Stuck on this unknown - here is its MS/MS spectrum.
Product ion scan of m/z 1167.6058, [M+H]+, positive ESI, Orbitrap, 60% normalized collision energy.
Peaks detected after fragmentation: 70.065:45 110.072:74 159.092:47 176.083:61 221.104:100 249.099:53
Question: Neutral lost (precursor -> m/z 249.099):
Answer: C45H66N12O9
Question: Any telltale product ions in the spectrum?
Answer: 159.092 = tryptophan immonium; 110.072 = histidine immonium; 70.065 = pyrrolinium (proline/pyrrolidine immonium)
Question: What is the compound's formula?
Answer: C56H78N16O12
Question: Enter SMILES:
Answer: CCNC(=O)C1CCCN1C(=O)C(CCCN=C(N)N)NC(=O)C(CC(C)C)NC(=O)C(C)NC(=O)C(Cc1ccc(O)cc1)NC(=O)C(CO)NC(=O)C(Cc1c[nH]c2ccccc12)NC(=O)C(Cc1cnc[nH]1)NC(=O)C1CCC(=O)N1
Question: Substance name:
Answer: Alarelin
